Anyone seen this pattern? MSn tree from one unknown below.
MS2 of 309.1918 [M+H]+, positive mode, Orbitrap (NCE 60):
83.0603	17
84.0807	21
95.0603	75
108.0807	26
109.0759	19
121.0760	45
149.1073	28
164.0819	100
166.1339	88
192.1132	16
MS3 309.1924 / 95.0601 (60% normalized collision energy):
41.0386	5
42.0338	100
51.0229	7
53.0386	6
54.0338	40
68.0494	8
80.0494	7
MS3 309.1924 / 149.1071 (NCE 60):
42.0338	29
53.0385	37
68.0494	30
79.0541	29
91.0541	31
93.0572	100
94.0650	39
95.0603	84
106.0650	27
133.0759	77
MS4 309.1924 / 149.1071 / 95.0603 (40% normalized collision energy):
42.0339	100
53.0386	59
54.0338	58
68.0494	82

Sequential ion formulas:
C15H25N4O3+, minus C10H18N2O3 gives C5H7N2+
C15H25N4O3+, minus C6H12N2O3 gives C9H13N2+, minus C4H6 gives C5H7N2+
1. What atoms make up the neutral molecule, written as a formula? C15H24N4O3
2. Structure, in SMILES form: Cn1cncc1C1CCN(C(=O)NCC2COCCO2)CC1
